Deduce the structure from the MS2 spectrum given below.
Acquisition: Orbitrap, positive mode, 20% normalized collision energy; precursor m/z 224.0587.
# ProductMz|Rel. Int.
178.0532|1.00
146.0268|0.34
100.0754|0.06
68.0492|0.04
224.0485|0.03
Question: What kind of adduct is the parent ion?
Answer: [M+H]+
Question: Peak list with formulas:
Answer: 178.0532 C6H12NO3S+, 146.0268 C5H8NO2S+, 100.0754 C5H10NO+
Question: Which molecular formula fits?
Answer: C7H13NO5S
Question: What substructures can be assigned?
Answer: carboxylic acid, methoxy, sulfonamide, pyrrolidine
Question: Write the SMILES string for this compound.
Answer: COC1CC(C(=O)O)N(S(C)(=O)=O)C1
